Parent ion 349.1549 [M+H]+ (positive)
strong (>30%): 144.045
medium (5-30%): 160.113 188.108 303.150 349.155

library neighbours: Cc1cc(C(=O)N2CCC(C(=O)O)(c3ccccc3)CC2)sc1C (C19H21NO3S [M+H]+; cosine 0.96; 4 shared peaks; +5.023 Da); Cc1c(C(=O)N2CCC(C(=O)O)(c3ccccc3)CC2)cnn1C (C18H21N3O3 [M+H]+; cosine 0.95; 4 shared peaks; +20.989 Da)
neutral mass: 348.1474
formula: C21H20N2O3
smiles: O=C(c1cccc2cc[nH]c12)N1CCC(C(=O)O)(c2ccccc2)CC1
instrument: Bruker timsTOF Pro 2
collision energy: 20 eV
ccs: 182.6
